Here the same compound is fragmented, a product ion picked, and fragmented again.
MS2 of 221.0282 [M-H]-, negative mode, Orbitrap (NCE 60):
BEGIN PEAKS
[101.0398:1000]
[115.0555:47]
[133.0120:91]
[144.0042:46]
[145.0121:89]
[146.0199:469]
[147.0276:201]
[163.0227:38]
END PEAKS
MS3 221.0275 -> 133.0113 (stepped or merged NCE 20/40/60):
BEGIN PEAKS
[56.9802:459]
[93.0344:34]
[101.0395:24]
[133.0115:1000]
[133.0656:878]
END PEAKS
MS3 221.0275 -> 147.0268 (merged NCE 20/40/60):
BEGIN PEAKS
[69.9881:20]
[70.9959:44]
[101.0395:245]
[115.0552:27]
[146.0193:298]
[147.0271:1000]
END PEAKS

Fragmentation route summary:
C11H9O3S- -(C3H4O3)-> C8H5S-
C11H9O3S- -(C2H2O3)-> C9H7S-
Formula: C11H10O3S. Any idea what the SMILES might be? s1c(C(=O)O)c(COC)c2ccccc12.
